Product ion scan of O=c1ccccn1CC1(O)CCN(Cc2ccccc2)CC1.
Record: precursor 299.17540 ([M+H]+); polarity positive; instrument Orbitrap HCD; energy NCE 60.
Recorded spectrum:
below 5%: 96.08070 94.06503 65.03844. 5-30%: 162.09169 96.04432 67.05408. above 30% of base peak: 91.05408.
